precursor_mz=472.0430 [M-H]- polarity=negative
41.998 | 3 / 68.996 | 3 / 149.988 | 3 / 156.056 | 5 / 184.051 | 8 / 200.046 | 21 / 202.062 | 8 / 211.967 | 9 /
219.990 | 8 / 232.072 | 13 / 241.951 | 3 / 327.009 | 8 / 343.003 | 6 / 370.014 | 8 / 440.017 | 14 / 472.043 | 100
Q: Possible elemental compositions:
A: C25H11N7S2 (-3.1 ppm), C13H17F2N5O8S2 (+3.4 ppm), C20H16Cl2F3N3O3 (-3.8 ppm); 204 CHNOPSFCl formulas within 5 ppm
Q: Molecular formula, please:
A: C20H16Cl2F3N3O3
Q: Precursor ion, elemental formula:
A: C20H15Cl2F3N3O3-
Q: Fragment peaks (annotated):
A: 440.017 C19H11Cl2F3N3O2-, 211.967 C9H4Cl2NO-, 200.046 C10H6N3O2-
Q: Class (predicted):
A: Benzoic acids and derivatives
Q: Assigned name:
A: Fluxametamide
Q: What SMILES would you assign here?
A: CON=CNC(=O)c1ccc(C2=NOC(c3cc(Cl)cc(Cl)c3)(C(F)(F)F)C2)cc1C
Q: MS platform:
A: Orbitrap ID-X
Q: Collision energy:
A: stepped or merged NCE 20/30/60
